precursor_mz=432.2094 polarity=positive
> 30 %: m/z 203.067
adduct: [M+H]+
candidate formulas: C23H27F2N3O3 (+0.2 ppm), C20H31ClF5NO (+1.6 ppm), C16H38N3O4PS2 (-4.7 ppm); 61 CHNOPSFCl formulas within 5 ppm
formula: C23H27F2N3O3
fragments: 203.067 C13H9F2+
rdbe: 11
smiles: CC(C)C(NC(=O)N1CCN(C(c2ccc(F)cc2)c2ccc(F)cc2)CC1)C(=O)O
instrument: Orbitrap ID-X
collision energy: NCE 20
